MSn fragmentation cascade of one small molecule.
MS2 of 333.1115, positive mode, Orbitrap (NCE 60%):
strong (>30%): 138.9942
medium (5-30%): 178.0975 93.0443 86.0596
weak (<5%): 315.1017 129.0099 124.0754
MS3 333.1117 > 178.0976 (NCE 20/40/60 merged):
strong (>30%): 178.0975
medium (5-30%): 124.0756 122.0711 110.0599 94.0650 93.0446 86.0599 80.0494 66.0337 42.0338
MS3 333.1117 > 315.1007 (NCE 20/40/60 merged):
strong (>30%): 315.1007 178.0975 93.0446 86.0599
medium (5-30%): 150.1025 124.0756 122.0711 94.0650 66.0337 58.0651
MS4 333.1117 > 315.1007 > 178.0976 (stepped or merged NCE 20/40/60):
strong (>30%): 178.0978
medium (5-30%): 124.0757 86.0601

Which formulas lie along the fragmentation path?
C16H18ClN4O2+ -(C7H6ClNO)-> C9H12N3O+
C16H18ClN4O2+ -(H2O)-> C16H16ClN4O+ -(C7H4ClN)-> C9H12N3O+
1. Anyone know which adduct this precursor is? [M+H]+
2. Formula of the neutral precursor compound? C16H17ClN4O2
3. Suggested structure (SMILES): O=C(NCc1nccc(N2CCOCC2)n1)c1ccccc1Cl
